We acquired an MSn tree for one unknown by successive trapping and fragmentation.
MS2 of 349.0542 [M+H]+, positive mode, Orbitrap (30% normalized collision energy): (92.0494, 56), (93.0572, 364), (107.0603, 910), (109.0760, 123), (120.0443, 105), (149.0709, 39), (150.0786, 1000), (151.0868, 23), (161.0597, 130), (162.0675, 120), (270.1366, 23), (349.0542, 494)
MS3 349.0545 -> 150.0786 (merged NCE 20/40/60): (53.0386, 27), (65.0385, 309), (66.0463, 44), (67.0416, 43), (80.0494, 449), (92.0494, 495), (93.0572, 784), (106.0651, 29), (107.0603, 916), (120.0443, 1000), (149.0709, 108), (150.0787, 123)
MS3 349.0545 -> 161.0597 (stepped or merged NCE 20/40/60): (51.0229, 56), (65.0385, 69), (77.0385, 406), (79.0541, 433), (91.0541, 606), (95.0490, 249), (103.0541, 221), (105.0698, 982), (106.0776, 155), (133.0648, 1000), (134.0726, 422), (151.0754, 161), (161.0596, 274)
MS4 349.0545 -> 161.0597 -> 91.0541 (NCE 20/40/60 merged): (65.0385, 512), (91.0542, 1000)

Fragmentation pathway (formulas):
C16H18BrN2O2+ -(C8H8BrO)-> C8H10N2O+
C16H18BrN2O2+ -(C6H9BrN2)-> C10H9O2+ -(C3H2O2)-> C7H7+
Q: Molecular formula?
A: C16H17BrN2O2
Q: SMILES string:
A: Cc1cc(C)c(OCC(=O)NCc2cccnc2)c(Br)c1
